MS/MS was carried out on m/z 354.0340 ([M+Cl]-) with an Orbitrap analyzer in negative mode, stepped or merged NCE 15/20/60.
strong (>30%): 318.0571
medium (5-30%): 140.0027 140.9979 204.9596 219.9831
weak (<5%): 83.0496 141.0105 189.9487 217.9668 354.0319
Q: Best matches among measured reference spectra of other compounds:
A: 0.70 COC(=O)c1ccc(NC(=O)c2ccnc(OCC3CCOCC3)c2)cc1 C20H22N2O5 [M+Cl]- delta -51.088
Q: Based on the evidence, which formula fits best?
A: C13H18ClNO4S
Q: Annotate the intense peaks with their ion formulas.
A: 318.0571 C13H17ClNO4S-; 219.9831 C7H7ClNO3S-
Q: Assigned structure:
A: c1(OC)ccc(S(=O)(=O)NCCC(O)C2CC2)cc1Cl
